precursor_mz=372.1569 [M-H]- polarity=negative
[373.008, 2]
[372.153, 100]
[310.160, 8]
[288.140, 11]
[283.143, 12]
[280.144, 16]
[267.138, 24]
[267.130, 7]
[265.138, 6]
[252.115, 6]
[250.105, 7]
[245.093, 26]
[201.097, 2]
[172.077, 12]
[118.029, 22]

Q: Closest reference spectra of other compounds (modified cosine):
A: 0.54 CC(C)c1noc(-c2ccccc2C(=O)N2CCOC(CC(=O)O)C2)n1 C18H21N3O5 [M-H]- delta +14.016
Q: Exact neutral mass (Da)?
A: 373.1638
Q: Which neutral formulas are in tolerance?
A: C19H23N3O5 (+1.1 ppm), C20H27N3S2 (-1.2 ppm), C12H28FN5O3S2 (+6.5 ppm), C15H19N9O3 (+8.3 ppm); 77 CHNOPSFCl formulas within 10 ppm
Q: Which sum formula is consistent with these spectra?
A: C19H23N3O5
Q: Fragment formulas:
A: 310.160 C18H20N3O2-, 288.140 C15H18N3O3-, 252.115 C15H14N3O-
Q: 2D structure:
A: c1cccc(C(=O)N2CCOC(CC(=O)O)C2)c1-c1nc(C(C)(C)C)no1
Q: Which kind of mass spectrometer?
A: Bruker timsTOF Pro 2
Q: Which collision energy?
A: 20/40/60 eV combined
Q: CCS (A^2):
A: 201.3
